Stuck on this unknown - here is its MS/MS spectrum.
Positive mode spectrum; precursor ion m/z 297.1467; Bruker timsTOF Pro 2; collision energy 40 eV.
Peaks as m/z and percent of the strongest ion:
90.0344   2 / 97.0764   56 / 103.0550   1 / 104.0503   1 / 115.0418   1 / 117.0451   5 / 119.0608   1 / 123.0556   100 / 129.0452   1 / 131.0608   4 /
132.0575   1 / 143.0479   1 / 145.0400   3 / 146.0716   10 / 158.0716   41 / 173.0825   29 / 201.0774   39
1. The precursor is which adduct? [M+H]+
2. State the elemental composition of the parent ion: C15H17N6O+
3. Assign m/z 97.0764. C5H9N2+
4. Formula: C15H16N6O
5. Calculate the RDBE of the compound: 11
6. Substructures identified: amide; benzene ring; pyrazole
7. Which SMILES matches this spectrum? c1cc(NC(=O)c2cc(C)nn2C)cc(-c2ncn(C)n2)c1
